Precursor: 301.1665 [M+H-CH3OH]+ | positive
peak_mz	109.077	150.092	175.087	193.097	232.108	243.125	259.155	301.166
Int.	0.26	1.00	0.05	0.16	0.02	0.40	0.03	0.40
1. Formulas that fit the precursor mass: C10H24N10OS (-0.3 ppm), C17H24N4O3 (+1.8 ppm), C15H26F2N4S (+2.5 ppm), C11H26F2N4O5 (-5.1 ppm), C17H27ClF2N2 (+7.1 ppm); 26 CHNOPSFCl formulas within 10 ppm
2. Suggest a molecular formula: C17H24N4O3
3. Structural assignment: COCc1ccc(C2CCCN2C(=O)NCCc2ccnn2C)o1
4. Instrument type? Bruker timsTOF Pro 2
5. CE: 20 eV
6. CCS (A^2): 159.7
